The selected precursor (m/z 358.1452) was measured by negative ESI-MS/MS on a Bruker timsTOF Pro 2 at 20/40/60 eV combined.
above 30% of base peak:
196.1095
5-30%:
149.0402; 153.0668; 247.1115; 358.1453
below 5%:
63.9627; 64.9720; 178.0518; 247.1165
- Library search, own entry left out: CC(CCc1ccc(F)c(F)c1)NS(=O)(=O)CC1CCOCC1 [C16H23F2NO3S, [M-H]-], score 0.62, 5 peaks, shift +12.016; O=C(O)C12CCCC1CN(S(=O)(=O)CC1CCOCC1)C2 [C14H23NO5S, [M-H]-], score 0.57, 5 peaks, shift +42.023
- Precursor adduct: [M-H]-
- Monoisotopic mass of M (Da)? 359.1515
- Neutral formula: C15H25N3O5S
- PRECURSOR_FORMULA: C15H24N3O5S-
- Note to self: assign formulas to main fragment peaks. 247.1115 C10H19N2O3S-, 196.1095 C9H14N3O2-, 153.0668 C7H9N2O2-, 63.9627 O2S-
- Which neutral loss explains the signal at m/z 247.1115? C5H5NO2
- Functional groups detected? amide, sulfonamide, piperazine
- Proposed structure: O=C(NC1CC1)C(=O)N1CCN(S(=O)(=O)CC2CCCCO2)CC1
